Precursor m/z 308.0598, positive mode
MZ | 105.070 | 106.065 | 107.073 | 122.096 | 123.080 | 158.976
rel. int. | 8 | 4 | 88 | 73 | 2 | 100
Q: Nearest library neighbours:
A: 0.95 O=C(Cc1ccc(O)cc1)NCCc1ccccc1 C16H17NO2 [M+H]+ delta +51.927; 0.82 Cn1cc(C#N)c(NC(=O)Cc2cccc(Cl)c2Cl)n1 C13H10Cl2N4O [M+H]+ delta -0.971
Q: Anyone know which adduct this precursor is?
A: [M+H]+
Q: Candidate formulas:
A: C7H10F5N5OS (-0.3 ppm), C14H11ClFN3O2 (+0.5 ppm), C6H13Cl2F2N7O (-0.5 ppm), C9H8F3N5O4 (-1.0 ppm), C16H15Cl2NO (-1.8 ppm); 30 CHNOPSFCl formulas within 5 ppm
Q: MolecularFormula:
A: C16H15Cl2NO
Q: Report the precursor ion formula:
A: C16H16Cl2NO+
Q: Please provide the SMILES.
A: Cc1ccc(C)c(NC(=O)Cc2c(Cl)cccc2Cl)c1
Q: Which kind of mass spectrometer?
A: Orbitrap ID-X
Q: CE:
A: 60% (normalized)
